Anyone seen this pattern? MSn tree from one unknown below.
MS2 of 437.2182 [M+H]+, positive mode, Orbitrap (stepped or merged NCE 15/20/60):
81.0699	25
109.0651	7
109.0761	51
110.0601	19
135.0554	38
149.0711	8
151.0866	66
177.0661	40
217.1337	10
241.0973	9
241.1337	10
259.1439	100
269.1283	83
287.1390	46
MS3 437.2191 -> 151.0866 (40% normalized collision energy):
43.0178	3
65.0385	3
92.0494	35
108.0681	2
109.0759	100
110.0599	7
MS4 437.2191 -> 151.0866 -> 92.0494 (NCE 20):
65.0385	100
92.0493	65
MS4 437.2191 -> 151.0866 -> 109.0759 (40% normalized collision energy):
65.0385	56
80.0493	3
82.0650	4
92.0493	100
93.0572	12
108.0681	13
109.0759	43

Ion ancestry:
C24H29N4O4+ -(C16H18N2O3)-> C8H11N2O+ -(C2H5NO)-> C6H6N+
C24H29N4O4+ -(C16H18N2O3)-> C8H11N2O+ -(C2H2O)-> C6H9N2+
Question: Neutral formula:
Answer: C24H28N4O4
Question: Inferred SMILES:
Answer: CC(=O)Nc1cccc(NC(=O)C2CCC(C(=O)Nc3cccc(NC(C)=O)c3)CC2)c1
